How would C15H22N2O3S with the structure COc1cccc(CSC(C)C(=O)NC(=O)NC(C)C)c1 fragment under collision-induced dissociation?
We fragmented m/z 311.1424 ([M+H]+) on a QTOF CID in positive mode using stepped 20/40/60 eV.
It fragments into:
above 30% of base peak at m/z 121.066 [C8H9O+].
5-30% at m/z 91.055 [C7H7+] 181.069 [C10H13OS+] 147.081 209.064 [C11H13O2S+] 77.039 [C6H5+] 78.046 [C6H6+].
below 5% at m/z 226.090 [C11H16NO2S+] 106.042 [C7H6O+].
